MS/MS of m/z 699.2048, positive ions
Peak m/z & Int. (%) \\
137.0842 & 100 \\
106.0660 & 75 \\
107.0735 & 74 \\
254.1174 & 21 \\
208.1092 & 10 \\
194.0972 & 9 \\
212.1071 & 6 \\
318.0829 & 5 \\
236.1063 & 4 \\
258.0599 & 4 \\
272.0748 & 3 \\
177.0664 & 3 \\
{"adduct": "[2M+H]+", "formula": "C17H19NO5S", "precursor_ion": "C34H39N2O10S2+", "rdbe": "9", "smiles": "COCc1cccc(NS(=O)(=O)c2ccc(CCC(=O)O)cc2)c1", "instrument": "Bruker timsTOF Pro 2", "collision_energy": "60 eV", "ccs": "239.4"}
